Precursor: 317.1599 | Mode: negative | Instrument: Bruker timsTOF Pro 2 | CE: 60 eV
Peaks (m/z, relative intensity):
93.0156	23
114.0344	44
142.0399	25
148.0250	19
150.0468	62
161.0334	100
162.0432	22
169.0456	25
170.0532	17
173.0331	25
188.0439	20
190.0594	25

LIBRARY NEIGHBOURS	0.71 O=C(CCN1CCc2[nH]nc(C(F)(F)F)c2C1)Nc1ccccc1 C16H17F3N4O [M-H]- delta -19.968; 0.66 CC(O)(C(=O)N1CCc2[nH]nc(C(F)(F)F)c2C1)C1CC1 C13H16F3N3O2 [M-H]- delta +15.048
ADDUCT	[M-H]-
NEUTRAL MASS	318.1667
FORMULA	C14H21F3N4O
PRECURSOR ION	C14H20F3N4O-
FRAGMENTS	190.0594 C7H7F3N3-, 173.0331 C7H4F3N2-, 162.0432 C6H5F3N2-, 161.0334 C6H4F3N2-, 150.0468 C7H5FN3-
SMILES	N1(CCC(=O)NC(C)(C)C)CCc2[nH]nc(C(F)(F)F)c2C1
